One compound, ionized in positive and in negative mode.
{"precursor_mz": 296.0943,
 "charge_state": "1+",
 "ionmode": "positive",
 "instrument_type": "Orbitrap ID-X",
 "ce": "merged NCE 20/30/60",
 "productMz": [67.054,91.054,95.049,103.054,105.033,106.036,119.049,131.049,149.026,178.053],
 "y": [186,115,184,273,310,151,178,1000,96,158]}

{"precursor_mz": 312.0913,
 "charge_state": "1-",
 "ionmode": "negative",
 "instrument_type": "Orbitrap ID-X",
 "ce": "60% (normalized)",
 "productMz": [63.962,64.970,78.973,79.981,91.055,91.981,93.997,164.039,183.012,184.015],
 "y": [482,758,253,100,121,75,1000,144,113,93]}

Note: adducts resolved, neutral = 313.0976 from 296.0943 as [M+H-H2O]+; 313.0986 from 312.0913 as [M-H]-.
- Neutral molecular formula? C14H19NO5S
- Base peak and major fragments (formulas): from the [M-H]- precursor, 164.039 C5H10NO3S-, 93.997 CH4NO2S-, 78.973 HNO2S-, 64.970 HO2S-, 63.962 O2S-
- Structure, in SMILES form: c1cc(C(=O)O)ccc1CCNS(=O)(=O)CC1CCCO1
